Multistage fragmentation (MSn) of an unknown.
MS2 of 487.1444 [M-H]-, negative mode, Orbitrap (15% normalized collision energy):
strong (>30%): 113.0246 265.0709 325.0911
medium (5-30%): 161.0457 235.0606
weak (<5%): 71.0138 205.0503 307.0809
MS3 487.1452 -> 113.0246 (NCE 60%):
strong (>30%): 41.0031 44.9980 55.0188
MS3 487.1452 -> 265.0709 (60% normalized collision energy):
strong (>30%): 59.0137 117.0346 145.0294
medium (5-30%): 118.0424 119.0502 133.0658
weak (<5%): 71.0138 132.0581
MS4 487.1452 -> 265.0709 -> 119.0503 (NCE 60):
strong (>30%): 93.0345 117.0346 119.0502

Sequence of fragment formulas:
C21H27O13- -(C16H22O10)-> C5H5O3-
C21H27O13- -(C8H14O7)-> C13H13O6- -(C5H6O5)-> C8H7O-
1. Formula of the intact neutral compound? C21H28O13
2. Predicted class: Hydroxycinnamic acids and derivatives
3. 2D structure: O=C(C=Cc1ccc(O)cc1)OCC1OC(O)C(OC2OC(CO)C(O)C(O)C2O)C(O)C1O
